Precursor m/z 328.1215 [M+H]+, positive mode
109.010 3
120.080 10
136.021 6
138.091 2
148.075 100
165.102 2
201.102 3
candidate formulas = C15H21NO5S (+0.5 ppm), C10H22ClN5O3S (+3.2 ppm), C16H17N5OS (-3.5 ppm); 24 CHNOPSFCl formulas within 5 ppm
formula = C16H17N5OS
fragments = 148.075 C9H10NO+, 120.080 C8H10N+
smiles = CN(C)c1cccc(C(=O)NCc2cn(-c3ccsc3)nn2)c1
instrument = Orbitrap ID-X
collision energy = NCE 30
